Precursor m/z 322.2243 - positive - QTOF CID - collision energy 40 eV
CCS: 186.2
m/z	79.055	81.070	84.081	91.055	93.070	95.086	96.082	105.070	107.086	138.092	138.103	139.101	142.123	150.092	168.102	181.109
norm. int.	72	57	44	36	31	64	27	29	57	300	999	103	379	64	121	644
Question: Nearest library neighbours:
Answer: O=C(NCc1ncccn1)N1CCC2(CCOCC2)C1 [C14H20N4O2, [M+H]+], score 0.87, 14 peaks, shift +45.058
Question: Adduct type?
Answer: [M+H]+
Question: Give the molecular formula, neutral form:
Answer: C16H27N5O2
Question: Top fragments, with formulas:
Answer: 181.109 C8H13N4O+, 168.102 C9H14NO2+, 150.092 C9H12NO+, 142.123 C8H16NO+, 138.103 C7H12N3+, 138.092 C8H12NO+, 95.086 C7H11+, 79.055 C6H7+
Question: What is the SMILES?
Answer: CC(C)(C)c1nc(CNC(=O)N2CCC3(CCOCC3)C2)n[nH]1
Question: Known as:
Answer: N-[(5-tert-butyl-1H-1,2,4-triazol-3-yl)methyl]-8-oxa-2-azaspiro[4.5]decane-2-carboxamide
